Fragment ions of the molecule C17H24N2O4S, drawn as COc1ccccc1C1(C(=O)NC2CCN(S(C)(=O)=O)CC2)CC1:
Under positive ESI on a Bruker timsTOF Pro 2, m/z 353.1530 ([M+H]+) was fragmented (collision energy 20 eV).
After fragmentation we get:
(91.055,0.064) (C7H7+)
(119.086,0.032) (C9H11+)
(147.081,1.000) (C10H11O+)
(175.076,0.737) (C11H11O2+)
(353.154,0.397) (C17H25N2O4S+)
